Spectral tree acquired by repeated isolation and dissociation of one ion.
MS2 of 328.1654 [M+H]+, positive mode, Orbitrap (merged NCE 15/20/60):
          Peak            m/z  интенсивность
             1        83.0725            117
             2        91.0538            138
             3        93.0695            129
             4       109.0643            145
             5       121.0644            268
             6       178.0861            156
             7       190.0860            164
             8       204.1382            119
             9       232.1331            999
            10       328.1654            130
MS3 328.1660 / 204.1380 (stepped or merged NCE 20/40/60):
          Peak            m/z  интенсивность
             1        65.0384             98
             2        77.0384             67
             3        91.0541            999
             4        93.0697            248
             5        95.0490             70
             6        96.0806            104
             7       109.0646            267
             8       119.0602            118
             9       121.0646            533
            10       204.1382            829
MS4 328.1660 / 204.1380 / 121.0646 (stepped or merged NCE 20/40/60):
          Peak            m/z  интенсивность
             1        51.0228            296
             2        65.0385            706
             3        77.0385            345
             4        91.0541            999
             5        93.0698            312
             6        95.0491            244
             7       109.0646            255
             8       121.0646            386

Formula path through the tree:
C18H22N3O3+, minus C5H4N2O2 gives C13H18NO+, minus C5H9N gives C8H9O+
{"formula": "C18H21N3O3", "smiles": "Cc1cccc(OCC(=O)N2CCC(Oc3cnccn3)CC2)c1"}
